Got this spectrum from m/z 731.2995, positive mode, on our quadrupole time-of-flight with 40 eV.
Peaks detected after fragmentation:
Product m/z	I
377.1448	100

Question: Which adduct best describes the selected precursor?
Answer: [2M+Na]+
Question: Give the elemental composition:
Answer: C16H26N4OS2
